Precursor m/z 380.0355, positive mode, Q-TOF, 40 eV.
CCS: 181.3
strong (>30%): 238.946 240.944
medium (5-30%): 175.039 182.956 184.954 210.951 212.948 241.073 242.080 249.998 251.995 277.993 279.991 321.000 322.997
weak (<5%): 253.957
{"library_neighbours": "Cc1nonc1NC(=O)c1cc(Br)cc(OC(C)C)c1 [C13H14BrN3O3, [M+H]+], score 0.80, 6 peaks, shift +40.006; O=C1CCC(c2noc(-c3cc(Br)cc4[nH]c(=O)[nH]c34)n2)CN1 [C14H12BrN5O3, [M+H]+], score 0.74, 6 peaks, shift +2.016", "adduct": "[M+H]+", "formula": "C14H14BrN5O3", "fragments": "321.000 C12H10BrN4O2+; 241.073 C12H9N4O2+; 210.951 C7H4BrN2O+; 182.956 C6H4BrN2+", "smiles": "CC(=O)NC(C)(C)c1noc(-c2cc(Br)cc3[nH]c(=O)[nH]c23)n1"}
